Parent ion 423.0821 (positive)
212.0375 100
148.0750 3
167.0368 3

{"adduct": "[M+H]+", "formula": "C19H16F2N2O5S", "smiles": "CN(C)S(=O)(=O)c1ccc(C(=O)OCc2cc(-c3ccc(F)cc3F)on2)cc1", "instrument": "Orbitrap ID-X", "collision_energy": "NCE 20"}
